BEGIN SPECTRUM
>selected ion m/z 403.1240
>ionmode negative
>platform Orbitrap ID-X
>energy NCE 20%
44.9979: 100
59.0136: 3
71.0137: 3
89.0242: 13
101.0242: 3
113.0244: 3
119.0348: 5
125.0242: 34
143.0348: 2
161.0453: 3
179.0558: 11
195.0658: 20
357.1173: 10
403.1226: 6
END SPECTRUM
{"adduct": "[M+HCOO]-", "candidate_formulas": "C16H22O9 (-1.6 ppm), C12H18F4N4O4 (-1.7 ppm), C13H28ClN2O3PS (+3.1 ppm), C13H22N6O2S2 (+3.4 ppm); 46 CHNOPSFCl formulas within 5 ppm", "formula": "C16H22O9", "fragments": "357.1173 C16H21O9-, 195.0658 C10H11O4-, 179.0558 C6H11O6-, 125.0242 C6H5O3-, 119.0348 C4H7O4-, 89.0242 C3H5O3-, 44.9979 CHO2-", "class": "Organic oxygen compounds > Organooxygen compounds > Carbohydrates and carbohydrate conjugates", "np_class": "Terpenoids / Monoterpenoids / Secoiridoid monoterpenoids", "smiles": "C=CC1C(OC2OC(CO)C(O)C(O)C2O)OC=C2C(=O)OCCC21", "name": "Sweroside", "reported_from": "Swertia japonica, Lonicera japonica and 74 more"}
